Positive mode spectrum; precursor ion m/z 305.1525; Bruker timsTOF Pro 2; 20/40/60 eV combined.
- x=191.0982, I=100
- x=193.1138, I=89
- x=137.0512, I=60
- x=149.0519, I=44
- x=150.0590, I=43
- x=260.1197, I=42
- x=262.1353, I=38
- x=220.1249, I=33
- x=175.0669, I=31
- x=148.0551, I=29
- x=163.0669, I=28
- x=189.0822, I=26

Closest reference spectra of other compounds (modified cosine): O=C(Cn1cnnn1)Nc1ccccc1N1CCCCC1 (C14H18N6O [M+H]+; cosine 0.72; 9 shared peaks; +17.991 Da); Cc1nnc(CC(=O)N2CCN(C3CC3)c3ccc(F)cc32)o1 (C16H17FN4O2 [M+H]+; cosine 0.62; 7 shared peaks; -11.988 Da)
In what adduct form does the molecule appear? [M+H]+
What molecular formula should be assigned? C14H17FN6O
Parent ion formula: C14H18FN6O+
What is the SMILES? O=C(Cn1cnnn1)Nc1cc(F)ccc1N1CCCCC1
Identity: N-[5-fluoro-2-(piperidin-1-yl)phenyl]-2-(1H-1,2,3,4-tetrazol-1-yl)acetamide
